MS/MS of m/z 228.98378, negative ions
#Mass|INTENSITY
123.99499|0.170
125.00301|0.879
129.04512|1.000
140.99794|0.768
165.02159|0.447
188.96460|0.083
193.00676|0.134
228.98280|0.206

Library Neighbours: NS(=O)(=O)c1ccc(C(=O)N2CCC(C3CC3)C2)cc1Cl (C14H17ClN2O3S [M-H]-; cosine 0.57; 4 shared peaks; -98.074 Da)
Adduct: [M-H]-
Candidate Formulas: C6H3FN4O3S (+0.3 ppm), C7H7N2O3PS (-1.9 ppm), C5H5ClF2N2O4 (+2.0 ppm), C8H7ClN2O2S (-2.7 ppm), C10H8Cl2O2 (+4.0 ppm); 11 CHNOPSFCl formulas within 5 ppm
Formula: C8H7ClN2O2S
Fragments: 165.02159 C8H6ClN2-; 129.04512 C8H5N2-; 125.00301 C6H4ClN-
Neutral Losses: O2S (sulfur dioxide) to 165.02159
Groups: aniline nitrogen, sulfonamide, benzene ring, aryl chloride
Name: diazoxide
Smiles: CC1=NS(=O)(=O)c2cc(Cl)ccc2N1
Instrument: Orbitrap ID-X
Collision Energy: NCE 60%
